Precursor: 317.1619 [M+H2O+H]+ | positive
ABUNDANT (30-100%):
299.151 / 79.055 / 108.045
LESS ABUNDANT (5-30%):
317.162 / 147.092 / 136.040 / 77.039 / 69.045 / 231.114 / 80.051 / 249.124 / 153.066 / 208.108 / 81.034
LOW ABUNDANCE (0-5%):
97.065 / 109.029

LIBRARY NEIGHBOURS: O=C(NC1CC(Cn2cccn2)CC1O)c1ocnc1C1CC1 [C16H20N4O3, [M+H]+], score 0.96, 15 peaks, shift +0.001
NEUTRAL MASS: 298.1430
CANDIDATE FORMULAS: C9H18N10S (+1.3 ppm), C16H18N4O2 (+3.6 ppm), C13H28ClO3P (-8.1 ppm), C14H28Cl2O2 (-8.6 ppm); 29 CHNOPSFCl formulas within 10 ppm
FORMULA: C16H18N4O2
PRECURSOR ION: C16H21N4O3+
NEUTRAL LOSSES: H2O (water) to 299.151
DIAGNOSTIC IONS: 77.039 = phenyl
GROUPS: carboxylic acid, tertiary amine, benzene ring, piperazine
SMILES: O=C(O)C(c1ccccc1)N1CCN(c2cnccn2)CC1
NAME: 2-phenyl-2-[4-(pyrazin-2-yl)piperazin-1-yl]acetic acid
INSTRUMENT: Bruker timsTOF Pro 2
COLLISION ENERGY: 20/40/60 eV combined
CCS: 176.3
